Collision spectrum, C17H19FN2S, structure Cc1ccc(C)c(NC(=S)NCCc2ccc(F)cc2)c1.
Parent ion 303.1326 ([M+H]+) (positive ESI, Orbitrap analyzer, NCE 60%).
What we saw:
+++ (>30%) | 103.054 [C8H7+]; 107.073 [C7H9N+]; 122.096 [C8H12N+]; 123.060 [C8H8F+]
++ (5-30%) | 105.070 [C8H9+]; 130.065; 131.073; 137.042; 164.053 [C9H10NS+]
+ (<5%) | 79.054 [C6H7+]; 98.096; 133.076
